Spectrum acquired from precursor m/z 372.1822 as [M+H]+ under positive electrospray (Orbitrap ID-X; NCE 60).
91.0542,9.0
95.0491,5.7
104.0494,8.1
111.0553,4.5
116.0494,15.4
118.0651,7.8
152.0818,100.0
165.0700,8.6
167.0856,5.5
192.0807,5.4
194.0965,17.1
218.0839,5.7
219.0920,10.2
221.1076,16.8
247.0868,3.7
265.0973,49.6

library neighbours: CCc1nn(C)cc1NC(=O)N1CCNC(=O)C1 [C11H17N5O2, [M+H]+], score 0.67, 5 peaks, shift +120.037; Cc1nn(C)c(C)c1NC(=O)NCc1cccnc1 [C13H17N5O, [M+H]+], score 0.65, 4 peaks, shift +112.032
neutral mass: 371.1746
candidate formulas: C22H21N5O (+0.8 ppm), C10H24F2N9O2P (-2.5 ppm), C12H27F2N7S2 (+3.2 ppm), C13H27ClFN5O4 (+3.7 ppm), C21H26ClN3O (-4.1 ppm); 30 CHNOPSFCl formulas within 5 ppm
formula: C22H21N5O
fragments: 247.0868 C16H11N2O+; 221.1076 C15H13N2+; 219.0920 C15H11N2+; 218.0839 C15H10N2+; 152.0818 C7H10N3O+
smiles: CCc1ncn(C)c1NC(=O)c1cc(-c2ccccc2)n(-c2ccccc2)n1
